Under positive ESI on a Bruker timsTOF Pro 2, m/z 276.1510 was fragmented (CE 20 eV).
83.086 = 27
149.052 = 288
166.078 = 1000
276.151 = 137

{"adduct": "[M+H]+", "candidate_formulas": "C15H18FN3O (+1.2 ppm), C12H19F2N3O2 (-2.9 ppm), C13H23FNO2P (-4.8 ppm), C10H21N5O2S (+7.7 ppm); 12 CHNOPSFCl formulas within 10 ppm", "formula": "C15H18FN3O", "fragments": "166.078 C8H9FN3+, 149.052 C8H6FN2+", "name": "4-cyclopropyl-N-[(4-fluoro-1H-1,3-benzodiazol-2-yl)methyl]butanamide", "smiles": "O=C(CCCC1CC1)NCc1nc2c(F)cccc2[nH]1"}
